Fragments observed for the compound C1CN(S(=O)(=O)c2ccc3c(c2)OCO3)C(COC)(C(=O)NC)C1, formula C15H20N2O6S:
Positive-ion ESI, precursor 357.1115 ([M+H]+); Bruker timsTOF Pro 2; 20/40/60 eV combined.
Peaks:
65.0387:3[C5H5+] 80.0495:2[C5H6N+] 82.0651:14[C5H8N+] 85.0649:2[C5H9O+] 98.0602:4[C5H8NO+] 112.0761:4[C6H10NO+] 114.0918:100[C6H12NO+] 121.0289:35[C7H5O2+] 123.0924:3[C7H11N2+] 137.0236:9 168.9961:3[C7H5O3S+] 184.9911:12[C7H5O4S+] 268.0641:3[C12H14NO4S+] 298.0751:15[C13H16NO5S+] 325.0851:5[C14H17N2O5S+] 357.1115:8[C15H21N2O6S+]
Ion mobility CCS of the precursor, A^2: 175.1
